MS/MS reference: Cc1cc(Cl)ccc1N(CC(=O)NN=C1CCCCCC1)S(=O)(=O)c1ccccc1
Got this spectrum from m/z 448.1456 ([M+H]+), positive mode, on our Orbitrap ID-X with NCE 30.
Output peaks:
* 111.1042:8.2 "C7H13N+"
* 112.1120:52.4 "C7H14N+"
* 141.0339:2.9
* 152.0261:12.7 "C8H7ClN+"
* 154.0418:3.0 "C8H9ClN+"
* 155.0495:3.4
* 167.1179:3.1 "C9H15N2O+"
* 196.0397:4.3
* 197.0474:100.0 "C9H10ClN2O+"
* 263.1306:6.0
* 307.1445:27.0
